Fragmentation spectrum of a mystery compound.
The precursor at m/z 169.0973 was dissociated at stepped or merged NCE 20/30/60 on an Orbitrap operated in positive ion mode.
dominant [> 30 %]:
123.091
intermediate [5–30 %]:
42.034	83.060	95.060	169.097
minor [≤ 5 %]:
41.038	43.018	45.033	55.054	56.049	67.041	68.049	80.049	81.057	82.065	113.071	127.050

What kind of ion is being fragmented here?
[M+H]+
neutral_monoisotopic_mass:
168.0899
Which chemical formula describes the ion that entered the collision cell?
C8H13N2O2+
What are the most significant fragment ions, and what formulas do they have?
123.091 C7H11N2+, 113.071 C5H9N2O+, 95.060 C5H7N2+, 83.060 C4H7N2+, 45.033 C2H5O+
Determine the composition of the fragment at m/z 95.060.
C5H7N2+
Identify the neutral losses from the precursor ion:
CH2O2 (formic acid (or H2O + CO)) to 123.091
Which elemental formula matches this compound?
C8H12N2O2
Index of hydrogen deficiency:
4
Contained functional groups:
carboxylic acid, pyrazole
Tentative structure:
CCC(C(=O)O)n1ccc(C)n1
